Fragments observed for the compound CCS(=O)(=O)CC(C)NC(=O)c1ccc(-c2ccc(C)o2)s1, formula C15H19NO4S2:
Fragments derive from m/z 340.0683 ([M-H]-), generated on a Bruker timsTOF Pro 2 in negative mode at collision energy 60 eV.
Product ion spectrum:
• 163.0246[5]
• 147.9989[9] [C8H4OS-]
• 120.0058[4]
• 113.0089[3]
• 93.0023[36] [C2H5O2S-]
• 78.9867[88] [CH3O2S-]
• 77.9793[3] [CH2O2S-]
• 63.9636[100] [O2S-]
Collision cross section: 184.8
